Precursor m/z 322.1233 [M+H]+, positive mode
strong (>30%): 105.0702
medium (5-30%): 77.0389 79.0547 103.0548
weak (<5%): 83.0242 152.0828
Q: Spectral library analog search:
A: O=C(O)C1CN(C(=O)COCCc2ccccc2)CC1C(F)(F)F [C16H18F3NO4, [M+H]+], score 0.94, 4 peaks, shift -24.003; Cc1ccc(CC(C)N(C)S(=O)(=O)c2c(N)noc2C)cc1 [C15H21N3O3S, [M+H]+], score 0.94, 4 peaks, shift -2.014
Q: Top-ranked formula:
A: C15H19N3O3S
Q: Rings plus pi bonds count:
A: 8
Q: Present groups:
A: sulfonamide; benzene ring; pyrrolidine
Q: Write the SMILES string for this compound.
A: CCc1ccccc1S(=O)(=O)N1CCC(c2nc(C)no2)C1
Q: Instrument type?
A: Bruker timsTOF Pro 2
Q: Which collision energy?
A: 40 eV
Q: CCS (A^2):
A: 169.7
